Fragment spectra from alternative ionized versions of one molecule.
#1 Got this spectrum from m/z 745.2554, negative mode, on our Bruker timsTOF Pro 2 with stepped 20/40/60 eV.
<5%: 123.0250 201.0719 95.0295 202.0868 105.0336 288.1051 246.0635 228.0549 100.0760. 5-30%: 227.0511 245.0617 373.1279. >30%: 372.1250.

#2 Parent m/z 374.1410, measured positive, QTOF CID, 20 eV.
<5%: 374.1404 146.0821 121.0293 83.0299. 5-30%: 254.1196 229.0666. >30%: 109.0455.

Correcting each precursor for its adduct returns 373.1313 from 745.2554 as [2M-H]-; 373.1337 from 374.1410 as [M+H]+.
- Determine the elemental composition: C20H20FNO5
- Note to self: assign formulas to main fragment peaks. from the [M+H]+ precursor, 229.0666 C14H10FO2+; 109.0455 C7H6F+
- Connectivity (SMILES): O=C(O)CC1CN(C(=O)c2ccccc2OCc2ccc(F)cc2)CCO1
- What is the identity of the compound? 2-(4-{2-[(4-fluorophenyl)methoxy]benzoyl}morpholin-2-yl)acetic acid
